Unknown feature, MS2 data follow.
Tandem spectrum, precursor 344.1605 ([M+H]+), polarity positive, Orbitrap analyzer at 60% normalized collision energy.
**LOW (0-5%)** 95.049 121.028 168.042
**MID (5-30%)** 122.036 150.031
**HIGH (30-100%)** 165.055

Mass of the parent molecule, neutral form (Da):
343.1532
Which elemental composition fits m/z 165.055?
C9H9O3+
Lost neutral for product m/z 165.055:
C9H13N3O
Empirical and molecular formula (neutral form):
C18H21N3O4
Can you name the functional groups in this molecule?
amide; methoxy; benzene ring; piperidine
Putative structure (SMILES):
COc1cccc(C(=O)N2CCCC(Oc3cccnn3)C2)c1OC
